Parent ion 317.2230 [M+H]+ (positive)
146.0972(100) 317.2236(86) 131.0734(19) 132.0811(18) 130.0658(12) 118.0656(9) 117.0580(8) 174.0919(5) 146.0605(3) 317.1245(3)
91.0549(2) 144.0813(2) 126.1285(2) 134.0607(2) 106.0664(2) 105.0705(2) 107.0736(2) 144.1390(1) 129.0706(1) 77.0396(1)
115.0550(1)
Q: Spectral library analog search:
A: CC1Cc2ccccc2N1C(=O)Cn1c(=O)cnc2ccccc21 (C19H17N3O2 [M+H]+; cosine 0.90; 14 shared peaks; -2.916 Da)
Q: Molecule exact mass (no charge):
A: 316.2151
Q: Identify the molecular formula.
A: C19H28N2O2
Q: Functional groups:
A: amide, alcohol, aniline nitrogen, benzene ring
Q: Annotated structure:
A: CN1CCC(C(=O)N2CCC(O)CC(C)(C)C2)c2ccccc21
Q: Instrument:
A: Bruker timsTOF Pro 2
Q: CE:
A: 20/40/60 eV combined
Q: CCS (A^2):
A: 177.8
